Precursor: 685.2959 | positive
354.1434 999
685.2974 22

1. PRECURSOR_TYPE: [2M+Na]+
2. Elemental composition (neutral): C17H21N3O4
3. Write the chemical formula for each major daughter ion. 354.1434 C17H21N3NaO4+
4. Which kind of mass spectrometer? Bruker timsTOF Pro 2
5. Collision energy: 20 eV
6. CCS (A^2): 258.4
